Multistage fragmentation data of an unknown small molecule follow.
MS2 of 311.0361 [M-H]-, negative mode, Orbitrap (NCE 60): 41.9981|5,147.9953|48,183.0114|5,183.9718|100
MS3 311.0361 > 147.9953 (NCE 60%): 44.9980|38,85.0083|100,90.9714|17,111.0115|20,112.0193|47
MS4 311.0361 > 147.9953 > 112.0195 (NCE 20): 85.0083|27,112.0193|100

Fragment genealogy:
C14H13Cl2N2O2- -(C6H10ClNO2)-> C8H3ClN- -(ClH)-> C8H2N-
1. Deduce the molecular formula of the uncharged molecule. C14H14Cl2N2O2
2. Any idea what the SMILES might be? CC1(NC(=O)c2cc3c(Cl)c(Cl)ccc3[nH]2)CCOC1
